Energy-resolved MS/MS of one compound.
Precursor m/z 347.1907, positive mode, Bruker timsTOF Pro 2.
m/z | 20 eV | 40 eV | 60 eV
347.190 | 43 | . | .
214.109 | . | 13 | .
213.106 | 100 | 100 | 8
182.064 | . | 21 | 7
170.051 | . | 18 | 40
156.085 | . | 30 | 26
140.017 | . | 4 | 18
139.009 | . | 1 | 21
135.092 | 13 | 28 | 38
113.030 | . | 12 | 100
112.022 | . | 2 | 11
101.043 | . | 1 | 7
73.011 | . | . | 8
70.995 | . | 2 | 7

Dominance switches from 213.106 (C10H17N2OS+) to 113.030 (C5H7NS+) across the collision energy range.
1. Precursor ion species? [M+H]+
2. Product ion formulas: 213.106 C10H17N2OS+, 182.064 C9H12NOS+, 170.051 C7H10N2OS+, 156.085 C8H14NS+, 140.017 C6H6NOS+, 135.092 C8H11N2+, 113.030 C5H7NS+, 112.022 C5H6NS+
3. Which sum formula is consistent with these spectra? C18H26N4OS
4. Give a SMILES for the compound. Cc1nc(CC(C)C)sc1C(=O)N(C)C1CCCc2c1cnn2C
